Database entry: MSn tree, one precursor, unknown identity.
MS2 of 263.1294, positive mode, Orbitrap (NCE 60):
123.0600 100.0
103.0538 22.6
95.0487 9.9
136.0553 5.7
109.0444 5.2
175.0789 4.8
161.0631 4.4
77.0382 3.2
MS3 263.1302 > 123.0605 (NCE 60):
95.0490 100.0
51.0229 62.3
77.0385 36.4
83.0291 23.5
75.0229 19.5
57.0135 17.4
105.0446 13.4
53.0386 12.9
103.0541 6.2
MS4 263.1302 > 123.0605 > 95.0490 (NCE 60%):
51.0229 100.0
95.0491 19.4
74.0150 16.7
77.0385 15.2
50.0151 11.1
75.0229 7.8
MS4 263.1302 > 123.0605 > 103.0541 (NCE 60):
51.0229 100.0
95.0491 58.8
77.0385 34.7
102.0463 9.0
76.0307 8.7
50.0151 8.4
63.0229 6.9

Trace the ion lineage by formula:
C13H16FN4O+ -(C5H8N4O)-> C8H8F+ -(FH)-> C8H7+
Adduct: [M+H]+
Formula: C13H15FN4O
Smiles: CC(=O)NCc1cn(Cc2cc(C)ccc2F)nn1
